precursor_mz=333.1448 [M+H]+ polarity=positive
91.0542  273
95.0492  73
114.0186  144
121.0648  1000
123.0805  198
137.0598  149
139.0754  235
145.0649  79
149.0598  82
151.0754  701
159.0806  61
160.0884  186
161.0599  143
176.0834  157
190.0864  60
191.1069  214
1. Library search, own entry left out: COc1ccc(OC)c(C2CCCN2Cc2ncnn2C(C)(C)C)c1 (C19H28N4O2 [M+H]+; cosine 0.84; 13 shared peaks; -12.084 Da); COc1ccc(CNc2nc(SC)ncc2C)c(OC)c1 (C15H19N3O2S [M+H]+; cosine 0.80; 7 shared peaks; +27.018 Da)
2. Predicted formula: C17H20N2O5
3. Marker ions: 91.0542 = benzyl/tropylium
4. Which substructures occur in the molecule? carboxylic acid, methoxy, tertiary amine, benzene ring, pyrrolidine
5. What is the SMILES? COc1ccc(OC)c(C2CCCN2Cc2nc(C(=O)O)co2)c1
6. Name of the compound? 2-{[2-(2,5-dimethoxyphenyl)pyrrolidin-1-yl]methyl}-1,3-oxazole-4-carboxylic acid
7. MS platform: Orbitrap ID-X
8. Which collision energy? NCE 60%
